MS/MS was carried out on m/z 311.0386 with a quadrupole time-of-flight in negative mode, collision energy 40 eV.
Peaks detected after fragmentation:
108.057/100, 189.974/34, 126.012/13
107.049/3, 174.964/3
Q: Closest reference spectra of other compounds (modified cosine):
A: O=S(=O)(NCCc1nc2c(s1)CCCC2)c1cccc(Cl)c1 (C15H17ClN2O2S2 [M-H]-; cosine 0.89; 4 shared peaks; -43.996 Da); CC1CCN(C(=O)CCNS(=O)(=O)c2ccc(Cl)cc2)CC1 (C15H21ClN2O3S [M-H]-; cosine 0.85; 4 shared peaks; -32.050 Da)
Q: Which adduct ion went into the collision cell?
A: [M-H]-
Q: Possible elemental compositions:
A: C12H13ClN4O2S (+3.5 ppm), C6H15ClF2N4O4S (-3.8 ppm), C8H13ClN4O7 (-4.5 ppm); 81 CHNOPSFCl formulas within 10 ppm
Q: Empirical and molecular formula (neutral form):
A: C12H13ClN4O2S
Q: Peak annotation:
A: 189.974 C6H5ClNO2S-, 108.057 C5H6N3-
Q: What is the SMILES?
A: O=S(=O)(c1cccc(Cl)c1)N1CCCC1c1nc[nH]n1
